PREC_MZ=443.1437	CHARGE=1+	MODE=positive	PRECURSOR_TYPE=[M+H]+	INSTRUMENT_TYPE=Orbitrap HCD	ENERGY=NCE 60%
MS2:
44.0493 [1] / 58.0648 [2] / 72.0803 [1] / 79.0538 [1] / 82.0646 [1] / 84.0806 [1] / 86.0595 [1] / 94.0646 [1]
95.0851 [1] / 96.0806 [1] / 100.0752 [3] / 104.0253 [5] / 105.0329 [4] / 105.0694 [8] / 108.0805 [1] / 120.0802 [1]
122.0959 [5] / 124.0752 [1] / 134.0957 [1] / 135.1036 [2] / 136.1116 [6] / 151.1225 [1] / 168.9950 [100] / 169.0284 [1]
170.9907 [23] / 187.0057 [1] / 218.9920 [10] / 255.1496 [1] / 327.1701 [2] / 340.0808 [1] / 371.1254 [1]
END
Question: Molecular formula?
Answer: C20H24F2N2O5S
Question: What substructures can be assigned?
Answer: amide, lactam, benzene ring, piperidine, morpholine, pyrrolidine
Question: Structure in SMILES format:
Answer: CC1OC2(CC3CCC(C2)N3C(=O)c2ccccc2S(=O)(=O)C(F)F)CN(C)C1=O
